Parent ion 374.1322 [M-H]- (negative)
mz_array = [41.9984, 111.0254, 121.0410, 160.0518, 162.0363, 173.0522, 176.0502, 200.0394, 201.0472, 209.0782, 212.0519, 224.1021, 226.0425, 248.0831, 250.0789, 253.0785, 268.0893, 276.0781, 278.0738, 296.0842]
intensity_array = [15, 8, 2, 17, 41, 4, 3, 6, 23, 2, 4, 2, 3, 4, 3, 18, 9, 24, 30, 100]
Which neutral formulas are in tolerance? C19H19F2N3O3 (+0.1 ppm), C15H23F5NO2P (+2.2 ppm), C12H16F3N9O2 (+4.2 ppm); 51 CHNOPSFCl formulas within 5 ppm
Formula: C19H19F2N3O3
Structure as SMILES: O=C(NCc1nc2c(c(=O)[nH]1)COCC2)C1(c2c(F)cccc2F)CCC1
MS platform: Orbitrap ID-X
Which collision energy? NCE 60%
